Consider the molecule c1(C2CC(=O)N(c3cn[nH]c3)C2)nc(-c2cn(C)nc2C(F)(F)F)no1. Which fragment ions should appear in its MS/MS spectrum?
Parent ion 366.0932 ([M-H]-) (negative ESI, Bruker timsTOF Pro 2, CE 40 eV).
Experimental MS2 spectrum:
92.026	5
92.051	3
118.040	8
120.056	19
122.012	6
147.044	2
148.052	100
173.046	3
174.016	20
189.040	23
191.058	5
